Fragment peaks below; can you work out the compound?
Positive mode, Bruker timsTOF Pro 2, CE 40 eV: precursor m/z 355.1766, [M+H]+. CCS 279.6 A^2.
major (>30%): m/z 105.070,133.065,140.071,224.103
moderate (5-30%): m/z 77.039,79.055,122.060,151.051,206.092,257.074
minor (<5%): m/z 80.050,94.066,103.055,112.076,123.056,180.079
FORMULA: C19H22N4O3
GROUPS: amide, lactam, benzene ring
SMILES: Cc1noc(C2CC(=O)N(C3CN(C(=O)c4cccc(C)c4C)C3)C2)n1
NAME: 1-[1-(2,3-dimethylbenzoyl)azetidin-3-yl]-4-(3-methyl-1,2,4-oxadiazol-5-yl)pyrrolidin-2-one
